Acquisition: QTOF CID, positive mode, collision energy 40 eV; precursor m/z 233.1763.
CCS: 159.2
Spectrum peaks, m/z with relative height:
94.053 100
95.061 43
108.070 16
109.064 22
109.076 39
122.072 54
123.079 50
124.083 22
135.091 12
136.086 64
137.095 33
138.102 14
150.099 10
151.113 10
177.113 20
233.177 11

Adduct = [M+H-CH3OH]+
Formula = C14H24N4O
Smiles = CCC(CN1CCN(c2ccnc(C)n2)CC1)OC
